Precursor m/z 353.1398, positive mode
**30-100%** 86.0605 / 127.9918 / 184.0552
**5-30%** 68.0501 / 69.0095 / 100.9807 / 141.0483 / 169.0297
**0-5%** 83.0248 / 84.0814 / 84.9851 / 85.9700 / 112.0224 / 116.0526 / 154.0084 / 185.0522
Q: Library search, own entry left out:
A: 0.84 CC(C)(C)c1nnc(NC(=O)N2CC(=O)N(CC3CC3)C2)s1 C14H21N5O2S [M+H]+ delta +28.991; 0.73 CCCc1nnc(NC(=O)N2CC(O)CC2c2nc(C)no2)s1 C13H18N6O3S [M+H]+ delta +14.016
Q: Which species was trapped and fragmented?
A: [M+H]+
Q: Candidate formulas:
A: C14H17F5N4O (+0.8 ppm), C14H20N6O3S (+2.2 ppm), C9H21ClN10OS (+4.6 ppm), C13H24N2O7S (+6.0 ppm), C10H22ClN8O2P (+9.5 ppm); 83 CHNOPSFCl formulas within 10 ppm
Q: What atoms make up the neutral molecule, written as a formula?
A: C14H20N6O3S
Q: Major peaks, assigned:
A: 184.0552 C7H10N3OS+; 141.0483 C6H9N2S+; 127.9918 C3H2N3OS+; 86.0605 C4H8NO+; 84.9851 C2HN2S+; 83.0248 C3H3N2O+; 69.0095 C2HN2O+; 68.0501 C4H6N+
Q: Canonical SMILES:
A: Cc1noc(C2CC(O)CN2C(=O)Nc2nnc(C(C)(C)C)s2)n1
Q: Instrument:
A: Bruker timsTOF Pro 2
Q: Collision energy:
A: 60 eV
Q: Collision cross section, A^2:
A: 184.7
